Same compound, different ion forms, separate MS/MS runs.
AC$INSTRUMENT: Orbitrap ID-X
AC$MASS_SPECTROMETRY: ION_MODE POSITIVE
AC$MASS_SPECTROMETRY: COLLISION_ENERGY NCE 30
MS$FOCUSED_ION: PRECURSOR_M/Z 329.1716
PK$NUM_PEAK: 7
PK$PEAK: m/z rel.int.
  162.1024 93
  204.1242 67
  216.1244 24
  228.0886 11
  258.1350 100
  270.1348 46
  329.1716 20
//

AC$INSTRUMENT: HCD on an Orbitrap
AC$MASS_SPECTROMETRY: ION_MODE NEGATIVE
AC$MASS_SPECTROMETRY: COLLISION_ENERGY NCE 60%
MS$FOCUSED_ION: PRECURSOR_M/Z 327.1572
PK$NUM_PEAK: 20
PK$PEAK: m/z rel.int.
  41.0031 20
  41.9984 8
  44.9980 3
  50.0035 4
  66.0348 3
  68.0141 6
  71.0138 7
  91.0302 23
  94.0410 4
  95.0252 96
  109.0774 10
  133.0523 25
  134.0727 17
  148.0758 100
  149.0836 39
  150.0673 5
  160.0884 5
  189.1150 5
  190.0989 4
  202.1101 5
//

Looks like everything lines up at 328.1643 from 329.1716 as [M+H]+; 328.1645 from 327.1572 as [M-H]- neutral.
Q: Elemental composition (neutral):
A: C16H20N6O2
Q: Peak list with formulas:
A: from the [M+H]+ precursor, 270.1348 C14H16N5O+, 258.1350 C13H16N5O+, 216.1244 C11H14N5+, 204.1242 C10H14N5+, 162.1024 C9H12N3+
Q: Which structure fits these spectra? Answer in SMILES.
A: CC(=O)N1CC(C(=O)Nc2cc(C(C)C)nn2-c2ncccn2)C1
